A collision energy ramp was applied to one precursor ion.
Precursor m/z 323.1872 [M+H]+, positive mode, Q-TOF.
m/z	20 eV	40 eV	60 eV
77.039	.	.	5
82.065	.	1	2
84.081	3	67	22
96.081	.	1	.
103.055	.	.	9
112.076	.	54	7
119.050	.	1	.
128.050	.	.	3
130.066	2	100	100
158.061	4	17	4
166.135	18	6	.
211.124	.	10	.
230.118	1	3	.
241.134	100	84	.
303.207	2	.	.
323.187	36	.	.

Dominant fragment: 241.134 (C15H17N2O+) at low energy, 130.066 (C9H8N+) at high energy.
Formula: C19H22N4O
Smiles: Cc1cnn(CC2CCCN2C(=O)Cc2c[nH]c3ccccc23)c1
Name: 2-(1H-indol-3-yl)-1-{2-[(4-methyl-1H-pyrazol-1-yl)methyl]pyrrolidin-1-yl}ethan-1-one
